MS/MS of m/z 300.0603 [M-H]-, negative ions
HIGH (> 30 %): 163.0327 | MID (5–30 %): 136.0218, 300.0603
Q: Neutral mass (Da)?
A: 301.0685
Q: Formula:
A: C15H12FN3OS
Q: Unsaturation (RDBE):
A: 11
Q: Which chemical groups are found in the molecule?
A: urea, benzene ring, thiazole, aryl fluoride
Q: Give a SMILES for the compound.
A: Cc1ccc2nc(NC(=O)Nc3ccc(F)cc3)sc2c1
Q: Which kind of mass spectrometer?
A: Orbitrap ID-X
Q: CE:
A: merged NCE 15/20/60
